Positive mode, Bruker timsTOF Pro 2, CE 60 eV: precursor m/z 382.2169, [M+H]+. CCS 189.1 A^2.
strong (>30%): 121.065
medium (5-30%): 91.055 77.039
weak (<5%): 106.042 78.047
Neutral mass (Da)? 381.2086. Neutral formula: C19H31N3O3S. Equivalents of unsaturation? 6. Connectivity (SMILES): COc1ccc(CN2CCCN(S(=O)(=O)N3CCCCCC3)CC2)cc1.
